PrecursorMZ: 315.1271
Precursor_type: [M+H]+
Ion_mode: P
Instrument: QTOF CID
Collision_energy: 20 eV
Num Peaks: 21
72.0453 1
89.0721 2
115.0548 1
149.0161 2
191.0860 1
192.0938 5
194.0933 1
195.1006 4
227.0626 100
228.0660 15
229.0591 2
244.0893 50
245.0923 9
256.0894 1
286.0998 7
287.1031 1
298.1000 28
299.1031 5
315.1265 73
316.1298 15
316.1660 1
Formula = C18H19ClN2O
Rdbe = 10
Smiles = NCCC(=O)N1Cc2cc(Cl)ccc2CC1c1ccccc1
